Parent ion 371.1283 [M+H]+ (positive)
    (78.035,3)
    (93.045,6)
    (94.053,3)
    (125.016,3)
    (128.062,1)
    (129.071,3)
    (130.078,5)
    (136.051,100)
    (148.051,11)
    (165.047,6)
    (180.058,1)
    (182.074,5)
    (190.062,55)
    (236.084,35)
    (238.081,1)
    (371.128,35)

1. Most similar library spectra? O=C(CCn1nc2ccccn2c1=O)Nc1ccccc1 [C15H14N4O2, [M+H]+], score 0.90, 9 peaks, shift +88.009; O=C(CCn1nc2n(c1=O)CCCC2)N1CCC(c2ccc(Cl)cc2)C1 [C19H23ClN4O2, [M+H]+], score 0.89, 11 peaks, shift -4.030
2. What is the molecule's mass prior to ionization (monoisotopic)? 370.1197
3. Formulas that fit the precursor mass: C21H19FO5 (-1.7 ppm), C19H19ClN4O2 (+3.7 ppm), C14H25ClFN2O4P (-3.9 ppm); 117 CHNOPSFCl formulas within 10 ppm
4. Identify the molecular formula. C19H19ClN4O2
5. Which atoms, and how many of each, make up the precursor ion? C19H20ClN4O2+
6. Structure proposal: O=C(CCn1nc2ccccn2c1=O)N1CCC(c2ccc(Cl)cc2)C1
7. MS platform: Bruker timsTOF Pro 2
8. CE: 20/40/60 eV combined
9. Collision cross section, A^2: 191.9
